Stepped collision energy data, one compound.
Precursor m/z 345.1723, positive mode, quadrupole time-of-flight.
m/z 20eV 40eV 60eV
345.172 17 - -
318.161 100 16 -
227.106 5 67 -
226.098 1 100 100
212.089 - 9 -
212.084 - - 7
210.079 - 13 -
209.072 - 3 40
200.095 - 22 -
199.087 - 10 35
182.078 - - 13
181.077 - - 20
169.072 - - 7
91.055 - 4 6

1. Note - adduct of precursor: [M+H]+
2. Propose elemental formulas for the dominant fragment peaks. 227.106 C13H13N3O+; 226.098 C13H12N3O+; 210.079 C13H10N2O+; 209.072 C13H9N2O+
3. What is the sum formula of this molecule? C21H20N4O
4. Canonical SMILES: n1cncc(C(=O)N2CCN(Cc3ccccc3)c3ccccc32)c1C
